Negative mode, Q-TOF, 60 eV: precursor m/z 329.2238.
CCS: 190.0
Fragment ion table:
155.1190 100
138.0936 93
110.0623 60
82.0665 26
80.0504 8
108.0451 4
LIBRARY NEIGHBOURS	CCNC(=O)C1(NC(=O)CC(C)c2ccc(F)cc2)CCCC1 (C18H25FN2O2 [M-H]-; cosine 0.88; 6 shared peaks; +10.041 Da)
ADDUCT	[M-H]-
FORMULA	C20H30N2O2
SMILES	CCNC(=O)C1(NC(=O)CC(C)c2ccc(CC)cc2)CCCC1
